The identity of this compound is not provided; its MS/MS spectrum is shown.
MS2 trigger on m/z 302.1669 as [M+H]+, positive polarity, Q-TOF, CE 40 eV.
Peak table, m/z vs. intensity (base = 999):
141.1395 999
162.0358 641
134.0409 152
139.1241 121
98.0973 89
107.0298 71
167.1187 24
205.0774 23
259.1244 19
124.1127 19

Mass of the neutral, [M+H]+ basis: 302.1669 - 1.0073 = 301.1596 Da
Searched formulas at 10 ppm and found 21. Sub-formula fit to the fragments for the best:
C14H21F2N3O2 -1.9 ppm, 61%
C17H20FN3O +1.9 ppm, 98%
C10H17F2N9 +7.1 ppm, 69%
C14H24FN3OS -9.3 ppm, 61%
Annotation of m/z 162.0358 as C9H5FNO+ requires C17H20FN3O; C10H17F2N9 cannot supply it.
Selected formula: C17H20FN3O (error +1.9 ppm, RDBE 9).
Which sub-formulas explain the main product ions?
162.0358 C9H5FNO+, loss of C8H16N2
141.1395 C8H17N2+, loss of C9H4FNO
139.1241 C8H15N2+, loss of C9H6FNO
134.0409 C8H5FN+, loss of C9H16N2O
98.0973 C6H12N+, loss of C11H9FN2O
Which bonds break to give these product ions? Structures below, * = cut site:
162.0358 *C(=O)c1cc2c(F)cccc2[nH]1
141.1395 *N1CCN2CCCCC2C1
139.1241 *N1CCN2CCCCC2C1
134.0409 *c1cc2c(F)cccc2[nH]1
Record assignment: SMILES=O=C(c1cc2c(F)cccc2[nH]1)N1CCN2CCCCC2C1; formula=C17H20FN3O
Isomeric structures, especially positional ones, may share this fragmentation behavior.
